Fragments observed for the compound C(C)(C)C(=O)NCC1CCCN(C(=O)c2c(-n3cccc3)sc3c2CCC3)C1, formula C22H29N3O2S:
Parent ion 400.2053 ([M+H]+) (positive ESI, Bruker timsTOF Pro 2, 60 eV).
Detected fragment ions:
abundant: 154.066,155.074,188.054 [C11H10NS+],216.049 [C12H10NOS+]. less abundant: 110.007,121.012 [C7H5S+],128.063,130.066,143.074,144.082,171.027 [C11H7S+],173.031 [C10H7NS+],186.038 [C11H8NS+],187.046 [C11H9NS+]. low abundance: 98.098 [C6H12N+],117.071,127.055,161.043.
Ion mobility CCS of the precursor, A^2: 196.8
